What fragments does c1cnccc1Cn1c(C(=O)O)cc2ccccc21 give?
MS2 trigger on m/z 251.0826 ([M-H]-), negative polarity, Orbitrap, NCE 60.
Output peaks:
```
207.092 | 0.94
206.084 | 0.28
205.077 | 1.00
204.069 | 0.30
192.068 | 0.02
191.061 | 0.11
181.077 | 0.05
180.081 | 0.29
179.074 | 0.33
166.066 | 0.03
154.066 | 0.03
141.045 | 0.15
140.050 | 0.03
129.058 | 0.03
128.050 | 0.13
122.024 | 0.03
117.045 | 0.19
116.050 | 0.08
102.034 | 0.05
78.034 | 0.09
```
